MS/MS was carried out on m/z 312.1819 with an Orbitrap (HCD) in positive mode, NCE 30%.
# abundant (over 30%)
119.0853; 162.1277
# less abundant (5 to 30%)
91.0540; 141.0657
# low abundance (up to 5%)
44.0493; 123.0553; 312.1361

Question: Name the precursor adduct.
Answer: [M+H]+
Question: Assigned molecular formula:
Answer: C17H21N5O
Question: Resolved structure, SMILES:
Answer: CC(CN(C)Cc1nnc2c(=O)n(C)ccn12)c1ccccc1
